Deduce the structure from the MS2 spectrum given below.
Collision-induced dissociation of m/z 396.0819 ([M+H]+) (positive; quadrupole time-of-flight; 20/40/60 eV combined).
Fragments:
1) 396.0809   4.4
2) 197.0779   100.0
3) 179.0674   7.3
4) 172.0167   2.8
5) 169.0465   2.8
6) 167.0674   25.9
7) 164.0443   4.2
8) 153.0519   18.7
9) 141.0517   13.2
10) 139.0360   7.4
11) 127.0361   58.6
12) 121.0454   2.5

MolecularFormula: C19H16ClF2NO4
Structural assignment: O=C(Nc1cc2c(cc1Cl)OCO2)C1(c2ccc(F)cc2F)CCOCC1
